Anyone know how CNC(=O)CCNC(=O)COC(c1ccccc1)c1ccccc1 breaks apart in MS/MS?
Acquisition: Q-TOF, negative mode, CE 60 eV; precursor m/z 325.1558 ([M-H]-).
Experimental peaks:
72.046	44
84.045	13
101.072	7
165.071	100
167.086	68
Ion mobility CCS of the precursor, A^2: 184.4
